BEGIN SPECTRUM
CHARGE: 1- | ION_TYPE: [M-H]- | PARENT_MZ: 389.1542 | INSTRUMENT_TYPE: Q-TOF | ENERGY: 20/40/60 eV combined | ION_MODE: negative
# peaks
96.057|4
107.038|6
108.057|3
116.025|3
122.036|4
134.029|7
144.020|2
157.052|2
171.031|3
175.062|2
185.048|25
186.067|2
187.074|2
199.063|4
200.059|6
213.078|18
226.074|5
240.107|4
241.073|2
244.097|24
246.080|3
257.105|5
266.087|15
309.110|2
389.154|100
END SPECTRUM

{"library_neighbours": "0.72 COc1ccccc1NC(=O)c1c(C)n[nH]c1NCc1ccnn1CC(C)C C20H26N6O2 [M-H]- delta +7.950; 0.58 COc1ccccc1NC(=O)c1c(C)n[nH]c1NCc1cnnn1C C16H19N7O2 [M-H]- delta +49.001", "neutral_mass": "390.1616", "candidate_formulas": "C18H20F2N6O2 (-0.3 ppm), C16H30F3O3PS (+2.4 ppm), C17H30N2O4S2 (-8.3 ppm), C17H22N6O5 (-9.5 ppm), C25H26O2S (-9.9 ppm); 117 CHNOPSFCl formulas within 10 ppm", "formula": "C18H20F2N6O2", "fragments": "266.087 C11H10F2N5O-; 257.105 C13H13N4O2-; 240.107 C10H12F2N5-; 226.074 C11H8N5O-; 213.078 C11H9N4O-", "smiles": "COc1ccccc1NC(=O)c1c(C)n[nH]c1NCc1cnn(CC(F)F)c1"}
